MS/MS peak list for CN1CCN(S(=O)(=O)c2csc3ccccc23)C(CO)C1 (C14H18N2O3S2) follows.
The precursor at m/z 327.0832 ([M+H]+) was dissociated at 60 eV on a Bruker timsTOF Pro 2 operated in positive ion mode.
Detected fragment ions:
peak 99.0924 / 100; peak 149.0061 / 28; peak 133.0116 / 27; peak 89.0394 / 25; peak 121.0114 / 23; peak 85.0768 / 20; peak 70.0662 / 12; peak 84.0691 / 9; peak 98.0846 / 7; peak 111.0925 / 6; peak 83.0612 / 5; peak 82.0659 / 2
Ion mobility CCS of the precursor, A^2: 171.8
